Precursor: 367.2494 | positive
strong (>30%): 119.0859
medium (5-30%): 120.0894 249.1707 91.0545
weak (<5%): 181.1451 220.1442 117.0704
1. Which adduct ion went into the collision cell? [M+H]+
2. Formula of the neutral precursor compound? C22H30N4O
3. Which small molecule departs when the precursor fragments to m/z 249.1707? C9H10
4. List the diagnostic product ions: 91.0545 = benzyl/tropylium
5. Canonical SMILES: C1(C(=O)NCC2CN(Cc3ccc(C)cc3C)CC2c2cncn2C)CC1
6. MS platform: Bruker timsTOF Pro 2
7. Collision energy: 40 eV
8. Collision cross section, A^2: 192.6
